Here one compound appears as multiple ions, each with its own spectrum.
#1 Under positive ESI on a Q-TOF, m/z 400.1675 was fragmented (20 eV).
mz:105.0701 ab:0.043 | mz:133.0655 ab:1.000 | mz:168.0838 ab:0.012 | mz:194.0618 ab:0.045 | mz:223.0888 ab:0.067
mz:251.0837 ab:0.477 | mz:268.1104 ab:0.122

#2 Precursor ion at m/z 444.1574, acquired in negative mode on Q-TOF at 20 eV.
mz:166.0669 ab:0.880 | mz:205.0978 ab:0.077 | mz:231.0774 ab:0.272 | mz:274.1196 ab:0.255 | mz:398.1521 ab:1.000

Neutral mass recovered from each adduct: 399.1602 from 400.1675 as [M+H]+, 399.1592 from 444.1574 as [M+HCOO]-.
Question: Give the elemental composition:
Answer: C21H22FN3O4
Question: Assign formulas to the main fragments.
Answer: from the [M+HCOO]- precursor, 398.1521 C21H21FN3O4-, 274.1196 C14H16N3O3-, 231.0774 C12H11N2O3-, 205.0978 C11H13N2O2-, 166.0669 C9H9FNO-
Question: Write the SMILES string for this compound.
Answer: O=C(CNC(=O)N1CCOc2cc(F)ccc2C1)NC1CCOc2ccccc21
